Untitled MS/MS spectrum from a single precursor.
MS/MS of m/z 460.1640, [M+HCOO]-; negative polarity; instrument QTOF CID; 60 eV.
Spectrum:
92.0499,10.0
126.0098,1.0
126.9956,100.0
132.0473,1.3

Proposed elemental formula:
C22H26ClN3O3
Q: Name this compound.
2-(2-chlorophenoxy)-N-{1-[(phenylcarbamoyl)methyl]piperidin-4-yl}propanamide
Tentative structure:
CC(Oc1ccccc1Cl)C(=O)NC1CCN(CC(=O)Nc2ccccc2)CC1
